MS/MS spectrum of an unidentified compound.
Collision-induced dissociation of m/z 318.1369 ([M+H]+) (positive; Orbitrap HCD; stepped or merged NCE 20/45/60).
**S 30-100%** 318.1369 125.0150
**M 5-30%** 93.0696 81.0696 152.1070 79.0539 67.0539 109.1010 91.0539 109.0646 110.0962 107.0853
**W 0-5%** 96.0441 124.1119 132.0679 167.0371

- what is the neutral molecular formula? C17H20ClN3O
- Any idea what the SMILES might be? Clc1ccc(Cc2noc(CC3CC4CCC(C3)N4)n2)cc1
